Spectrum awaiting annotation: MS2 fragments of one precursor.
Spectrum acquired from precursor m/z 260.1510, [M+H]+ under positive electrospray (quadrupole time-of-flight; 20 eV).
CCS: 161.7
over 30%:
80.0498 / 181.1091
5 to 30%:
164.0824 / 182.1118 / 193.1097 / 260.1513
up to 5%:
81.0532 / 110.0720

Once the [M+H]+ adduct is accounted for, M = 260.1510 - 1.0073 = 259.1437 Da.
Neutral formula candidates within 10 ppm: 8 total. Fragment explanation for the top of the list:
C13H17N5O +1.6 ppm, 96%
C10H18FN5O2 -2.8 ppm, 90%
C13H25NS2 +3.4 ppm, 85%
C11H22N3O2P -4.8 ppm, 49%
Highest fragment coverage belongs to C13H17N5O, which deviates by +1.6 ppm and has RDBE 8.
The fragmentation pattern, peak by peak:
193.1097 C9H13N4O+, loss of C4H5N
181.1091 C8H13N4O+, loss of C5H5N
164.0824 C8H10N3O+, loss of C5H8N2
110.0720 C5H8N3+, loss of C8H10N2O
80.0498 C5H6N+, loss of C8H12N4O
It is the C13H17N5O compound drawn as C1(=O)C(NCc2cc[nH]c2)CCN1c1cnn(C)c1.
